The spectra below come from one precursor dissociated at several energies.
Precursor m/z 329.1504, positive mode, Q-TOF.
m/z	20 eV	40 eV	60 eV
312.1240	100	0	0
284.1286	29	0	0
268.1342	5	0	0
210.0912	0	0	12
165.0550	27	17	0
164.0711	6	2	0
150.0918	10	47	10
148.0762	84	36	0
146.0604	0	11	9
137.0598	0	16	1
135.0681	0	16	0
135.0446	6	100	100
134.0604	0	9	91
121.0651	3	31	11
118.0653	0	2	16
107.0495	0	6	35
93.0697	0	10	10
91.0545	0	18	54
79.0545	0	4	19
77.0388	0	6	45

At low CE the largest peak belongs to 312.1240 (C18H18NO4+); by high CE, 135.0446 (C8H7O2+) is largest.
ADDUCT: [M+H]+
FRAGMENTS: 312.1240 C18H18NO4+; 284.1286 C17H18NO3+; 165.0550 C9H9O3+; 150.0918 C9H12NO+; 148.0762 C9H10NO+; 146.0604 C9H8NO+; 137.0598 C8H9O2+; 135.0681 C8H9NO+
FORMULA: C18H20N2O4
SMILES: COc1ccc(C)cc1NC(=O)COc1cc(C)ccc1C(N)=O
